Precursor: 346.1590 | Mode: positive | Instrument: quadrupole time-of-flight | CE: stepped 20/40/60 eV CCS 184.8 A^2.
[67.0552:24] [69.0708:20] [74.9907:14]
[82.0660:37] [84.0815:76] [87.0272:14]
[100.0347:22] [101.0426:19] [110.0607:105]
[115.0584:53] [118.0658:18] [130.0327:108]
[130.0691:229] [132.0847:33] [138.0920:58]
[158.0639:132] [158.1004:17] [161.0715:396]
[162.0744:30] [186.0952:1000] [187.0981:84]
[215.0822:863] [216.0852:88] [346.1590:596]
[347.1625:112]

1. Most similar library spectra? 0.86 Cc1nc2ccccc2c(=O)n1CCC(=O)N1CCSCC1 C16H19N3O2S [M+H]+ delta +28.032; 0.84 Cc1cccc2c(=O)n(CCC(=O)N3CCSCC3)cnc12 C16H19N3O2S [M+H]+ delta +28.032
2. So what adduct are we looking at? [M+H]+
3. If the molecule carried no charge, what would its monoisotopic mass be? 345.1511
4. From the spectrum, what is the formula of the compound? C18H23N3O2S
5. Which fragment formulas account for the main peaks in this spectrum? 215.0822 C12H11N2O2+; 186.0952 C9H16NOS+; 161.0715 C9H9N2O+; 158.0639 C7H12NOS+; 130.0691 C6H12NS+
6. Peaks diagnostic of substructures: 84.0815 = tetrahydropyridinium (piperidine type)
7. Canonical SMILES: CSC1CCN(C(=O)CCn2cnc3c(C)cccc3c2=O)CC1
